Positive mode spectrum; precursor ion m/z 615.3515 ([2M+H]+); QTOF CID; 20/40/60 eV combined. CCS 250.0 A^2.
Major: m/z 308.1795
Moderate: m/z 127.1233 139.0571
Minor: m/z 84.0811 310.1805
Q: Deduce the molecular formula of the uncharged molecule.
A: C16H25N3OS
Q: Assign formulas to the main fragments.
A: 308.1795 C16H26N3OS+; 139.0571 C8H11S+; 127.1233 C7H15N2+
Q: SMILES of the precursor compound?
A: Cc1cc(C(C)NC(=O)N2CCN3CCC2CC3)c(C)s1
